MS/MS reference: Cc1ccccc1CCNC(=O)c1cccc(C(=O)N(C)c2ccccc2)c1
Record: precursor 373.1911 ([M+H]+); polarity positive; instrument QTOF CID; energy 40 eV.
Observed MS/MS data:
91.0545  174,
103.0549  36,
104.0624  26,
105.0340  26,
106.0655  36,
117.0702  136,
119.0859  909,
133.0289  183,
134.0601  29,
148.0395  39,
184.0762  783,
209.0960  80,
210.0925  95,
238.0869  1000,
266.1179  159
Ion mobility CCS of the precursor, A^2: 192.1
